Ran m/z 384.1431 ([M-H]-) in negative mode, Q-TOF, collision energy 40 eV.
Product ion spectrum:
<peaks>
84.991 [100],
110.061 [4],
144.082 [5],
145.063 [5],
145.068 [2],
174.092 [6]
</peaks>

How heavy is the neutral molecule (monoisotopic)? 385.1501. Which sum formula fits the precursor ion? C19H21F3NO4-. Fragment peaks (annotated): 174.092 C11H12NO-, 144.082 C10H10N-, 84.991 CF3O-. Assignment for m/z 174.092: C11H12NO-. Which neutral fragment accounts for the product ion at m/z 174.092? C8H9F3O3. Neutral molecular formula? C19H22F3NO4. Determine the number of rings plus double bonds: 8. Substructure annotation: amide, benzene ring, trifluoromethyl. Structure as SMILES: O=C(NC1(c2cccc(OC(F)(F)F)c2)CCOCC1)C1CC12CCOC2.
